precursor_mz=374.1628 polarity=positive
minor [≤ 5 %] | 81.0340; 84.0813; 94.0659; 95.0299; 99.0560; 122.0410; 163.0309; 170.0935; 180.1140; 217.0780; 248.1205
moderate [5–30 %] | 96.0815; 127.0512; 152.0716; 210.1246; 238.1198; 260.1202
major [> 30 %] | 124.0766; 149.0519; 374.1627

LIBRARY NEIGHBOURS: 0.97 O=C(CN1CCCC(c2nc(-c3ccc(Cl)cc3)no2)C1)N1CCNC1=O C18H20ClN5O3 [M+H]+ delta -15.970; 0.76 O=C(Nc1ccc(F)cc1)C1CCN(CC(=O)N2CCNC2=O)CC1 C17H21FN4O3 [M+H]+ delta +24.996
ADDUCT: [M+H]+
CANDIDATE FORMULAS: C18H20FN5O3 (+1.4 ppm), C16H22F3N5S (+1.9 ppm), C16H25FN3O4P (-3.1 ppm), C14H24F4N3O2P (+3.5 ppm), C13H27NO11 (-7.7 ppm); 72 CHNOPSFCl formulas within 10 ppm
FORMULA: C18H20FN5O3
FRAGMENTS: 260.1202 C14H15FN3O+, 149.0519 C8H6FN2+, 96.0815 C6H10N+
SMILES: C1(c2nc(-c3ccc(F)cc3)no2)CCCN(CC(=O)N2CCNC2=O)C1
INSTRUMENT: Bruker timsTOF Pro 2
COLLISION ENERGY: stepped 20/40/60 eV
CCS: 194.7
